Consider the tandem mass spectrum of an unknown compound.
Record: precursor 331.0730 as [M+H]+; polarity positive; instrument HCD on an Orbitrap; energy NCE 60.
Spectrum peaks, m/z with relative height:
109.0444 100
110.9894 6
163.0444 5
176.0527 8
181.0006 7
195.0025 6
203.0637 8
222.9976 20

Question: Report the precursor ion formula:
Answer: C17H16FN2S2+
Question: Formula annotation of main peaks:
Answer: 109.0444 C7H6F+
Question: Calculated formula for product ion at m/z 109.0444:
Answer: C7H6F+
Question: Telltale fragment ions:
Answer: 109.0444 = fluorobenzyl
Question: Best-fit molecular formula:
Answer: C17H15FN2S2
Question: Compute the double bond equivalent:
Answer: 11
Question: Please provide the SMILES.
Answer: Cc1nc(SCc2ccc(F)cc2)c2c3c(sc2n1)CCC3
